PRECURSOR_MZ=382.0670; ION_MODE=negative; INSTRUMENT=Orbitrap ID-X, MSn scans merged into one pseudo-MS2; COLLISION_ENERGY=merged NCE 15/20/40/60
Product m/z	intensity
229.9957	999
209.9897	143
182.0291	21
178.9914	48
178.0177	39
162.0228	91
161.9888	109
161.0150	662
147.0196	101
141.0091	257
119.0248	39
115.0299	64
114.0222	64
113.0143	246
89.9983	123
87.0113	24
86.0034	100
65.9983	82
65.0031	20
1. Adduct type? [M-H]-
2. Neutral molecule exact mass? 383.0751
3. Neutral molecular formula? C16H15F2N3O4S
4. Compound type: Sulfinylbenzimidazoles
5. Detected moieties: methoxy; benzene ring; pyridine; imidazole
6. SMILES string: COc1ccnc(C[S+]([O-])c2nc3ccc(OC(F)F)cc3[nH]2)c1OC
7. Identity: pantoprazole
